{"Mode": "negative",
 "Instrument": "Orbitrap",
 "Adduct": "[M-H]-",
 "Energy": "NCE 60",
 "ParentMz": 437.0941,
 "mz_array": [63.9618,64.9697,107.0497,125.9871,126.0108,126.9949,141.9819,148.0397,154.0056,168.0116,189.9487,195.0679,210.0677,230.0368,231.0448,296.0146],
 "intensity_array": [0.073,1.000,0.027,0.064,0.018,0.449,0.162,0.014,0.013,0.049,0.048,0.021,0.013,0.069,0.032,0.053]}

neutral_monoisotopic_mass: 438.1016. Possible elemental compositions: C20H23ClN2O5S (-0.6 ppm), C14H24ClN6O4PS (+1.8 ppm), C17H21ClF6O4 (-4.3 ppm); 153 CHNOPSFCl formulas within 5 ppm. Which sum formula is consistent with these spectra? C20H23ClN2O5S. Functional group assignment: amide; sulfonamide; benzene ring; aryl chloride. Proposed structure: O=C(COc1ccc(S(=O)(=O)NCc2ccccc2)cc1Cl)NCC1CCCO1.
